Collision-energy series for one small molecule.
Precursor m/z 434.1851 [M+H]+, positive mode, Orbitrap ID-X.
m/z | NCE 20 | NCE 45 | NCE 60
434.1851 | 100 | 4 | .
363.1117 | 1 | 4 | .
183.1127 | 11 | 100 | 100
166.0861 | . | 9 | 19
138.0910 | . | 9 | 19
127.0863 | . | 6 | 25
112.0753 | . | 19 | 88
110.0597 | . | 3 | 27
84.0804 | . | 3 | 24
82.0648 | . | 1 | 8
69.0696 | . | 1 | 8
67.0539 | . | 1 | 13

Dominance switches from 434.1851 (C20H28N5O4S+) to 183.1127 (C9H15N2O2+) across the collision energy range.
FORMULA: C20H27N5O4S
SMILES: NC(=O)C1CCN(C(=O)CCn2cnc3cc(S(=O)(=O)N4CCCC4)ccc32)CC1
NAME: 1-{3-[5-(PYRROLIDINE-1-SULFONYL)-1H-1,3-BENZODIAZOL-1-YL]PROPANOYL}PIPERIDINE-4-CARBOXAMIDE
